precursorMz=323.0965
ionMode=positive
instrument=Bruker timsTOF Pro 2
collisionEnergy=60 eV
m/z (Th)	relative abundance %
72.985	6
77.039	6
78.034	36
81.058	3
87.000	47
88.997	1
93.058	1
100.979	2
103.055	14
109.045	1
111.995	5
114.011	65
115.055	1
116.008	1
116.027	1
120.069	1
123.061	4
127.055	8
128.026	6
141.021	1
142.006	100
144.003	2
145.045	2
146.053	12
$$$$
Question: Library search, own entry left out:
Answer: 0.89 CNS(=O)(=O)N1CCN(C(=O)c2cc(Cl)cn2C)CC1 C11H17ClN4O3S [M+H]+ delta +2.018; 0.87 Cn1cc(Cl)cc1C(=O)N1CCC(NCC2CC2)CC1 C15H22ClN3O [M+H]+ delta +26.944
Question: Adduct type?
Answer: [M+H]+
Question: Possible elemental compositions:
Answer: C16H16ClFN2O2 (+2.5 ppm), C12H9F3N8 (-3.1 ppm), C13H14N4O6 (-6.6 ppm), C10H16F5N2O2P (+7.0 ppm); 72 CHNOPSFCl formulas within 10 ppm
Question: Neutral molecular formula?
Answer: C16H16ClFN2O2
Question: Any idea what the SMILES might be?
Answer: Cn1cc(Cl)cc1C(=O)N1CC(O)CC1c1cccc(F)c1
